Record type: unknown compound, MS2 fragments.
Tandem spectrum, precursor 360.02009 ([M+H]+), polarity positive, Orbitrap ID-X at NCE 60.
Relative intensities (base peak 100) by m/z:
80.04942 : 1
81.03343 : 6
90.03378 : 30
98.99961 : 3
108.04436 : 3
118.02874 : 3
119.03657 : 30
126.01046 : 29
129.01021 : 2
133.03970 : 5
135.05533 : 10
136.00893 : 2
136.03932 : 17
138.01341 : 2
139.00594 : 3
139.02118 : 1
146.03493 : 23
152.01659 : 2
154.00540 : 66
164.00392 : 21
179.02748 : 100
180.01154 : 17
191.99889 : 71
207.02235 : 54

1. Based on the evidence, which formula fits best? C16H10ClN3O3S
2. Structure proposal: COc1ccc2c(c1)sc1nc(=O)n(-c3cccc(Cl)c3)c(=O)n12
3. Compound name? PDE11-IN-1
